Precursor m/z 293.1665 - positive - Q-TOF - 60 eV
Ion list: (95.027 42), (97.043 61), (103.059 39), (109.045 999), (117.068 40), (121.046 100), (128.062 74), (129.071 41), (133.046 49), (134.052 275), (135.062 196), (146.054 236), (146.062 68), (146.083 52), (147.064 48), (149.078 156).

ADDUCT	[M+H]+
CANDIDATE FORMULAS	C16H21FN2O2 (+1.8 ppm), C13H22F2N2O3 (-2.1 ppm), C15H26ClFO2 (-4.5 ppm); 14 CHNOPSFCl formulas within 10 ppm
FORMULA	C16H21FN2O2
FRAGMENTS	146.054 C10H7F+, 135.062 C9H8F+, 109.045 C7H6F+
SMILES	NC1CCN(C(=O)C2(c3cccc(F)c3)CCOCC2)C1
NAME	(3R)-1-[4-(3-fluorophenyl)oxane-4-carbonyl]pyrrolidin-3-amine
